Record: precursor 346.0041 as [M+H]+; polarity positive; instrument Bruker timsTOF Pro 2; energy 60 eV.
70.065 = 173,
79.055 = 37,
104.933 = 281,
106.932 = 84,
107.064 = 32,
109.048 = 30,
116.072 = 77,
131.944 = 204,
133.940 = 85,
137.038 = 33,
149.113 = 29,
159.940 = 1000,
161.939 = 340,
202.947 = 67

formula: C11H12BrN3O5
precursor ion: C11H13BrN3O5+
smiles: O=C(O)C1CCCN1C(=O)Cn1cc(Br)c(=O)[nH]c1=O
